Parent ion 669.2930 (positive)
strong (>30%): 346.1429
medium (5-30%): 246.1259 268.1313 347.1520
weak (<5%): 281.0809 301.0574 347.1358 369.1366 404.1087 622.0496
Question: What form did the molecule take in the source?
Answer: [2M+Na]+
Question: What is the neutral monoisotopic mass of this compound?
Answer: 323.1521
Question: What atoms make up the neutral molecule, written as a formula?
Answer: C20H21NO3
Question: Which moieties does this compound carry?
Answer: carboxylic acid, amide, benzene ring
Question: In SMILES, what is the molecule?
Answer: O=C(O)CCC(=O)N1CCc2ccccc2C1Cc1ccccc1
Question: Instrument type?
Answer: Bruker timsTOF Pro 2
Question: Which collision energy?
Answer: stepped 20/40/60 eV
Question: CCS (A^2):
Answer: 252.2
